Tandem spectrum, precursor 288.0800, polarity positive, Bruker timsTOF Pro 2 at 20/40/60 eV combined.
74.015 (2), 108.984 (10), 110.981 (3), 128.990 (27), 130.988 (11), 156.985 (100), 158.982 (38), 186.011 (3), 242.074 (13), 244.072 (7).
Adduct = [M+H]+
Formula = C13H15ClFNO3
Smiles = CC(C)CC(NC(=O)c1c(F)cccc1Cl)C(=O)O
